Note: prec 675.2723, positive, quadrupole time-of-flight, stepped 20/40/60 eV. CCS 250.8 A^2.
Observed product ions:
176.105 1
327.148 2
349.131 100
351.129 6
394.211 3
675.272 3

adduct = [2M+Na]+
neutral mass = 326.1413
precursor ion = C28H44N8NaO6S2+
formula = C14H22N4O3S
rdbe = 6
groups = amide, sulfone
smiles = CC(C(=O)N1CCCCCC1)S(=O)(=O)c1n[nH]c(C2CC2)n1
